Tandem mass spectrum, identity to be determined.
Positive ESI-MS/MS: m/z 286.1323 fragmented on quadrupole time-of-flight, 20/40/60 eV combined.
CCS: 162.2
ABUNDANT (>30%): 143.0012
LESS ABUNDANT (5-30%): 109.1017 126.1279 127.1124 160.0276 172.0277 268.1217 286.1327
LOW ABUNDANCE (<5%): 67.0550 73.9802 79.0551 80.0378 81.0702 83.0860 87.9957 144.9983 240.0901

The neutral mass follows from [M+H]+ as 286.1323 - 1.0073 = 285.1250 Da.
Accurate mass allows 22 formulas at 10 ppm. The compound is C13H20ClN3O2 (+2.2 ppm, 5 rings plus double bonds).
Can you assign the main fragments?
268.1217 C13H19ClN3O+, loss of water (H2O)
172.0277 C6H7ClN3O+, loss of C7H14O
160.0276 C5H7ClN3O+, loss of C8H14O
143.0012 C5H4ClN2O+, loss of C8H17NO
109.1017 C8H13+, loss of C5H8ClN3O2
Annotated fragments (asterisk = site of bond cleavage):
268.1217 *CCC(CNC(=O)c1c(Cl)cnn1C)CC(*)(C)C
172.0277 *CNC(=O)c1c(Cl)cnn1C
160.0276 *NC(=O)c1c(Cl)cnn1C
143.0012 *C(=O)c1c(Cl)cnn1C
Structure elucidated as Cn1ncc(Cl)c1C(=O)NCC1CCOC(C)(C)C1; its formula is C13H20ClN3O2.
